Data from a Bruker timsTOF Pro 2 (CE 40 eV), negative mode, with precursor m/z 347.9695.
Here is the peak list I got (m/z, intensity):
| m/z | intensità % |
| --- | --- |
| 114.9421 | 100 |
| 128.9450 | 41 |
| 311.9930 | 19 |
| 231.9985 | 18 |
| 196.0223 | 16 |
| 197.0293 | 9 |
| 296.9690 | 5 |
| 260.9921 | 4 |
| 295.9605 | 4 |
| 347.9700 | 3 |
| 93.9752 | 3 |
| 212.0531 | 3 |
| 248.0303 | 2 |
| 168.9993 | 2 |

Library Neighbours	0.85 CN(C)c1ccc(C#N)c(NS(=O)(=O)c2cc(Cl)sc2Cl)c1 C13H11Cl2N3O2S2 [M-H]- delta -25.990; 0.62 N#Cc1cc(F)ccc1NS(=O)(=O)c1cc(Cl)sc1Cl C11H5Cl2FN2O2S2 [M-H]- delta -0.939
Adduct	[M-H]-
Candidate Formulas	C13H13Cl2NO2S2 (+0.9 ppm), C13H10Cl2FNO3S (+7.2 ppm), C11H12Cl2F3NS2 (+7.9 ppm); 101 CHNOPSFCl formulas within 10 ppm
Formula	C13H13Cl2NO2S2
Smiles	O=S(=O)(Nc1ccccc1C(C)C)c1cc(Cl)sc1Cl
Name	2,5-dichloro-N-[2-(propan-2-yl)phenyl]thiophene-3-sulfonamide
